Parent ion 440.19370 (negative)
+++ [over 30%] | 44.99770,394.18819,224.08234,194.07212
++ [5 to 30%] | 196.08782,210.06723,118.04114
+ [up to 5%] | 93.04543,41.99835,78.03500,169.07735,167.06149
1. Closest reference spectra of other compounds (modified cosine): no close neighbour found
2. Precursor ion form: [M+HCOO]-
3. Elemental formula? C21H25N5O3
4. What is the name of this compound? N-[3-(MORPHOLIN-4-YL)PROPYL]-2-{2-OXO-3-PHENYL-1H,2H,3H-IMIDAZO[4,5-B]PYRIDIN-1-YL}ACETAMIDE
5. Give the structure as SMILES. c1(=O)n(CC(=O)NCCCN2CCOCC2)c2cccnc2n1-c1ccccc1
6. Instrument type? Orbitrap ID-X, MSn scans merged into one pseudo-MS2
7. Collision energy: stepped or merged NCE 15/20/40/60
